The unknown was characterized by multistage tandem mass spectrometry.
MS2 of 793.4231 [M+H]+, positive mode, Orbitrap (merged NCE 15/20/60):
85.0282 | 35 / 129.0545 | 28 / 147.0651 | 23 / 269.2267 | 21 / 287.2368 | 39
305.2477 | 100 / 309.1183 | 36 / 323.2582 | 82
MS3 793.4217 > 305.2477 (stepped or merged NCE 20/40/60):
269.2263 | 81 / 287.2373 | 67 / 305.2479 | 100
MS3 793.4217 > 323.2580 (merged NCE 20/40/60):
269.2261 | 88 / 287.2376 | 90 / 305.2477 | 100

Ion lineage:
C38H65O17+ -(C18H32O15)-> C20H33O2+
C38H65O17+ -(C18H30O14)-> C20H35O3+
{"formula": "C38H64O17", "class": "Lipids and lipid-like molecules > Prenol lipids > Terpene glycosides", "smiles": "CC1OC(OC2C(CO)OC(OC3CCC4(C)C5CCC(C)(C(CO)OC6OC(CO)C(O)C(O)C6O)CC5=CCC4C3(C)C)C(O)C2O)C(O)C(O)C1O"}
